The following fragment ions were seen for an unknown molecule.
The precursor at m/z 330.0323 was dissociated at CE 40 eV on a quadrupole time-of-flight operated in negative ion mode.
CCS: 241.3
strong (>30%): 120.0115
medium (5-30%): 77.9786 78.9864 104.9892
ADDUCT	[M-H]-
FORMULA	C12H14ClN3O4S
SMILES	COc1c(Cl)cccc1-c1noc(C(C)NS(C)(=O)=O)n1
